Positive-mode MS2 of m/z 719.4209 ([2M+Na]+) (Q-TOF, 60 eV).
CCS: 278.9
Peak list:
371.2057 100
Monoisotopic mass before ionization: 348.2161. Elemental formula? C18H28N4O3. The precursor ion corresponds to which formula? C36H56N8NaO6+. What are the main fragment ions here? 371.2057 C18H28N4NaO3+.
